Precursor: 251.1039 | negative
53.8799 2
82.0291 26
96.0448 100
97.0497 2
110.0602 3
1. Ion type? [M-H]-
2. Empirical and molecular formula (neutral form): C12H16N2O4
3. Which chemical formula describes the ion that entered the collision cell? C12H15N2O4-
4. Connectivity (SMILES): Cc1nc(C)c(C(=O)NC2(C(=O)O)CCCC2)o1
5. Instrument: Bruker timsTOF Pro 2
6. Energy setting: 60 eV
7. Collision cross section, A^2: 175.3
